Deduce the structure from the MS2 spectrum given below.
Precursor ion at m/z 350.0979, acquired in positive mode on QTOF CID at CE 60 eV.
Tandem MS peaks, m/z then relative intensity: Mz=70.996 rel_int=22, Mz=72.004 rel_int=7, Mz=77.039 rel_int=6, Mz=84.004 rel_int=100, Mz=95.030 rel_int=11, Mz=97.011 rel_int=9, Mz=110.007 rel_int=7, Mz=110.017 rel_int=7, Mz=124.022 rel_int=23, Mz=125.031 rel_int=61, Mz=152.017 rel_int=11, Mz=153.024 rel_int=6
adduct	[M+H]+
formula	C16H16FN3O3S
smiles	c1(F)ccc(-c2noc(-c3sc(C(C)OC)nc3C)n2)cc1OC
